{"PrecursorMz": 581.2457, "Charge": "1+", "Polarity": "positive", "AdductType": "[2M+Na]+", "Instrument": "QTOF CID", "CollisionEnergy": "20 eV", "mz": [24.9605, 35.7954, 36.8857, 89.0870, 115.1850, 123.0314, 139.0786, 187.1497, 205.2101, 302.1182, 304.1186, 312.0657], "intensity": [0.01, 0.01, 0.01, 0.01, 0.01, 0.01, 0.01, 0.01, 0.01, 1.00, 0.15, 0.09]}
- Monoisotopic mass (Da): 279.1293
- Formula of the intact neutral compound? C15H21NO2S
- SMILES: c1cc(CNC(=O)CC2CCCO2)cc(CSC)c1
